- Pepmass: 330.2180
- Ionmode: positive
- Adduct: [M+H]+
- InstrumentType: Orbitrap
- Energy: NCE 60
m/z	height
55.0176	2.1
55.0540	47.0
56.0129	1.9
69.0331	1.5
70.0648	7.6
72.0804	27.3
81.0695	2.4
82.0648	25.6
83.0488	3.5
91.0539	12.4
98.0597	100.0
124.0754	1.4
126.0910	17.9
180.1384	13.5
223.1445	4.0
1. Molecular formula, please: C19H27N3O2
2. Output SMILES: O=C(CC1CCN(C(=O)NCc2ccccc2)CC1)N1CCCC1
